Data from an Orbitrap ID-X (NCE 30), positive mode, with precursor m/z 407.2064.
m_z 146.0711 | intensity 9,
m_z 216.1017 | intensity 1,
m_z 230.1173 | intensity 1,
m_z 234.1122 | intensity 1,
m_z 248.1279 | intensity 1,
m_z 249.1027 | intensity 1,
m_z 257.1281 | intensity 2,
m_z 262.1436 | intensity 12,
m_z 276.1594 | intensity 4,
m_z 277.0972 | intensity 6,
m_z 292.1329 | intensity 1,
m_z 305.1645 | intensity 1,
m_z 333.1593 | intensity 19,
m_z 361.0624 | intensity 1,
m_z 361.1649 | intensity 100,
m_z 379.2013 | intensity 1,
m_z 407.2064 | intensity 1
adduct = [M+H]+
neutral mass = 406.2005
formula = C23H26N4O3
neutral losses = C2H6O (ethanol) to 361.1649
rdbe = 13
groups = ester, ketone, benzene ring
smiles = CCOC(=O)C1=C(C)NC2=C(C(=O)CC(C)(C)C2)C1c1cn(-c2ccccc2)nn1
